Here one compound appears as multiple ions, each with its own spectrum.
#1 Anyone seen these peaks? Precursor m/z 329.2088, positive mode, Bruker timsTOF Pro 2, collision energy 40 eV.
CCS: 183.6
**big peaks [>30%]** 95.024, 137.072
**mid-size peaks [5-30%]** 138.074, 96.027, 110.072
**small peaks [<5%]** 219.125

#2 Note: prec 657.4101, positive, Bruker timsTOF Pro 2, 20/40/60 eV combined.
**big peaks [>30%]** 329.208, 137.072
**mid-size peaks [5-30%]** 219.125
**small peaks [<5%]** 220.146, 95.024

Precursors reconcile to 328.2015 from 329.2088 as [M+H]+, 328.2014 from 657.4101 as [2M+H]+.
{"formula": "C17H24N6O", "fragments": "from the [M+H]+ precursor, 137.072 C7H9N2O+; 110.072 C5H8N3+; 95.024 C4H3N2O+", "smiles": "CC(C)n1cc(C(=O)N2CCC(N(C)c3cccnn3)CC2)cn1", "name": "N-methyl-N-{1-[1-(propan-2-yl)-1H-pyrazole-4-carbonyl]piperidin-4-yl}pyridazin-3-amine"}
